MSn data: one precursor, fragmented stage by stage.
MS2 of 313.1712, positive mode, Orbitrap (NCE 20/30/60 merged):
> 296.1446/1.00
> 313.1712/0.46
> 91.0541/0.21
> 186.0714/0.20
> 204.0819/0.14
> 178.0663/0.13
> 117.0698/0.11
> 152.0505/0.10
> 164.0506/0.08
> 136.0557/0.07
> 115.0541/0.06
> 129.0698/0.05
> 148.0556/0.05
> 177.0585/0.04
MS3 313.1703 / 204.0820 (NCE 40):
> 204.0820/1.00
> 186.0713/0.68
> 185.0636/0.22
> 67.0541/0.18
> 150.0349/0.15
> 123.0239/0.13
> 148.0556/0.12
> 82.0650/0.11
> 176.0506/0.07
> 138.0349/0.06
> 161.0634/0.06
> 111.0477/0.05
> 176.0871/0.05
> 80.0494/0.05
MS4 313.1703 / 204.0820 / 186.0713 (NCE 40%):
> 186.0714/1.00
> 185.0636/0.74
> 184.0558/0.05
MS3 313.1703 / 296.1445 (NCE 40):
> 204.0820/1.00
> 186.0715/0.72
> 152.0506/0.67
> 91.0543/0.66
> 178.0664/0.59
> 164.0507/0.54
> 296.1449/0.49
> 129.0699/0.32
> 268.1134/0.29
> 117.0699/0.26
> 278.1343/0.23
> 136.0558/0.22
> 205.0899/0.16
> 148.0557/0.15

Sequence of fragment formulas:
C19H22FN2O+, minus C7H11N gives C12H11FNO+, minus H2O gives C12H9FN+
C19H22FN2O+, minus H3N gives C19H19FNO+
ADDUCT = [M+H]+
FORMULA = C19H21FN2O
SMILES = NC(=O)c1c(F)cccc1N1CCC(Cc2ccccc2)CC1
